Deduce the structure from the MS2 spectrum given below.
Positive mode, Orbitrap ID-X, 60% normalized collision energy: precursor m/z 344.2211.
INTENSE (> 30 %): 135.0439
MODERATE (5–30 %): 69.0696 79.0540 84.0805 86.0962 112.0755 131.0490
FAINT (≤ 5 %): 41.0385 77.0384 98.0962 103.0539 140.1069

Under [M+H]+, neutral M equals 344.2211 - 1.0073 = 343.2138 Da.
The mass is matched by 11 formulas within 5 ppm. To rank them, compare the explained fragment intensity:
C21H29NO3 -2.7 ppm, 100%
C15H30N5O2P +0.3 ppm, 97%
C14H26FN7O2 +1.8 ppm, 97%
C19H28F3NO +4.4 ppm, 43%
Equal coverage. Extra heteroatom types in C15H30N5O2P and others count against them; C21H29NO3 stands (-2.7 ppm, RDBE 8).
Main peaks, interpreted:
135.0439 C8H7O2+, loss of C13H23NO
131.0490 C9H7O+, loss of C12H23NO2
112.0755 C6H10NO+, loss of C15H20O2
86.0962 C5H12N+, loss of C16H18O3
84.0805 C5H10N+, loss of C16H20O3; tetrahydropyridinium (piperidine type)
79.0540 C6H7+, loss of C15H23NO3
69.0696 C5H9+, loss of C16H21NO3
Top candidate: Piperoleine B, C21H29NO3, SMILES C1CCN(C(=O)CCCCCCC=Cc2ccc3c(c2)OCO3)CC1
Natural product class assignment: Alkaloids; Lysine alkaloids
Primary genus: Piper
